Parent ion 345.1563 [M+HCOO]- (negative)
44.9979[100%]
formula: C16H20N4O2
smiles: Cc1noc(CCNC(=O)NC2CCCc3ccccc32)n1
instrument: Orbitrap ID-X, MSn scans merged into one pseudo-MS2
collision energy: NCE 15/20/40/60 merged
